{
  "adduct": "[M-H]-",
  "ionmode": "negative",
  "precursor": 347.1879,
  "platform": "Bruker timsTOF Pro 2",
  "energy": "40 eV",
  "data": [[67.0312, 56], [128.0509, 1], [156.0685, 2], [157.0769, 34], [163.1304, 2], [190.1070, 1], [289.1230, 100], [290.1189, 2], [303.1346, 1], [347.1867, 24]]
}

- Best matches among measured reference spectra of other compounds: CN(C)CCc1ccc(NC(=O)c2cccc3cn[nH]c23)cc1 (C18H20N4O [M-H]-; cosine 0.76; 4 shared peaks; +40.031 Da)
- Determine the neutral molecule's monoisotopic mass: 348.1950
- Which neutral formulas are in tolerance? C21H24N4O (+0.5 ppm), C16H24F4N4 (+4.2 ppm), C20H29ClN2O (-4.8 ppm), C18H30F2O2S (+4.9 ppm), C16H30FN2O3P (-7.6 ppm); 35 CHNOPSFCl formulas within 10 ppm
- Which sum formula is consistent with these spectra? C21H24N4O
- Note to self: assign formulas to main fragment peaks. 289.1230 C18H15N3O-, 157.0769 C10H9N2-, 67.0312 C3H3N2-
- Which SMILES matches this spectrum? CN(C)CCc1ccc(NC(=O)c2cccc(Cn3ccnc3)c2)cc1
